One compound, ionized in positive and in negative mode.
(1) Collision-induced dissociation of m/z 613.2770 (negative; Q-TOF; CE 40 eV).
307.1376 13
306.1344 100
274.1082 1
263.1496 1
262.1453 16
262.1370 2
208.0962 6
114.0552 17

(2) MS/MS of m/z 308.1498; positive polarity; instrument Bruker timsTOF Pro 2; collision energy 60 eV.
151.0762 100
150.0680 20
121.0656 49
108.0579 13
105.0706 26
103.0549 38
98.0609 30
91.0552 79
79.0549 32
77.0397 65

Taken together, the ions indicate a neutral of 307.1421 from 613.2770 as [2M-H]-, 307.1425 from 308.1498 as [M+H]+.
Which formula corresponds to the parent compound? C16H21NO5. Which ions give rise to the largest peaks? from the [M+H]+ precursor, 151.0762 C9H11O2+; 121.0656 C8H9O+; 103.0549 C8H7+; 91.0552 C7H7+; 77.0397 C6H5+. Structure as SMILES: COc1cc(CCC(=O)N2CCC(C(=O)O)C2)cc(OC)c1.
